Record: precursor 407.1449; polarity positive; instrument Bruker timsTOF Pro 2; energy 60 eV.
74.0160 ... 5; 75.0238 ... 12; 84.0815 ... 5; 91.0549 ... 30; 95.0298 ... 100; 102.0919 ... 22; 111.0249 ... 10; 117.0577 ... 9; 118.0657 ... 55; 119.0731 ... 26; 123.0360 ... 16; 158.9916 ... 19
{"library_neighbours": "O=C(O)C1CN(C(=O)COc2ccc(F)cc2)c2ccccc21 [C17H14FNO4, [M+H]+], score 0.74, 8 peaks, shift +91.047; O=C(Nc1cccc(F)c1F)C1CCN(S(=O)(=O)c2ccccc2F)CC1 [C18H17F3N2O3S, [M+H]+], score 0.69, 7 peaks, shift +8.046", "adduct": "[M+H]+", "formula": "C20H23FN2O4S", "smiles": "CC1CN(C(=O)C(Cc2ccccc2)NS(=O)(=O)c2ccccc2F)CCO1"}
